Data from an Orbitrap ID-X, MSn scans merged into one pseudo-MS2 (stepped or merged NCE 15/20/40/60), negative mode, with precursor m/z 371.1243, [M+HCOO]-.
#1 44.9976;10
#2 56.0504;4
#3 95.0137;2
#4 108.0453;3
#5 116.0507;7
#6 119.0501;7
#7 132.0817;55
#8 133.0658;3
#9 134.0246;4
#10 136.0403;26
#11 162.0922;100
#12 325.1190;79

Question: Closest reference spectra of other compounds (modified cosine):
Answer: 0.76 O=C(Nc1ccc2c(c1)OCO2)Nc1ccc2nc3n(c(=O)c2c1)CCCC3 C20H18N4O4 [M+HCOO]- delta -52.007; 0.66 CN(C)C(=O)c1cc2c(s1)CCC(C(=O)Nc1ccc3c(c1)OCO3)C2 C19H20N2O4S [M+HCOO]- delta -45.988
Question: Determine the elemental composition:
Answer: C18H18N2O4
Question: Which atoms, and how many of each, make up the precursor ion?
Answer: C19H19N2O6-
Question: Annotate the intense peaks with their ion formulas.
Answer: 325.1190 C18H17N2O4-, 162.0922 C10H12NO-, 132.0817 C9H10N-
Question: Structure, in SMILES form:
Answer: c1(C2CN(C(=O)Nc3ccc4c(c3)OCO4)CCO2)ccccc1
